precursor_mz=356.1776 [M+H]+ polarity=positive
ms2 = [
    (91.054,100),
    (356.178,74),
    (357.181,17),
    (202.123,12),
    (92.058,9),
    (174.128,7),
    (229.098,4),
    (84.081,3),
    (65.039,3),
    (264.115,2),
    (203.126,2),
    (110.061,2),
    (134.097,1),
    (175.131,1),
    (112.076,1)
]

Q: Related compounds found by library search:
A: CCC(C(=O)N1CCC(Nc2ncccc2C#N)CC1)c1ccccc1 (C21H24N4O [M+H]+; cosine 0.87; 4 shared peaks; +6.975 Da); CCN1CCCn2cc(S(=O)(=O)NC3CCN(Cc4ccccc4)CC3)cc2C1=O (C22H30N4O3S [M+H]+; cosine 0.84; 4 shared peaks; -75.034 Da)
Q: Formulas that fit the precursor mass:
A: C15H25F4N3S (-0.6 ppm), C20H22FN3O2 (+2.0 ppm), C13H30N3O4PS (+2.4 ppm), C15H23ClFN7 (+4.4 ppm), C13H27F2N5S2 (+7.7 ppm); 48 CHNOPSFCl formulas within 10 ppm
Q: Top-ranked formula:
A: C20H22FN3O2
Q: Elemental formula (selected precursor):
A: C20H23FN3O2+
Q: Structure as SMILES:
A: NC(=O)c1ccc(F)c(NC(=O)C2CCCN(Cc3ccccc3)C2)c1
Q: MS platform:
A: Bruker timsTOF Pro 2
Q: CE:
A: 20/40/60 eV combined
Q: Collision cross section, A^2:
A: 181.2
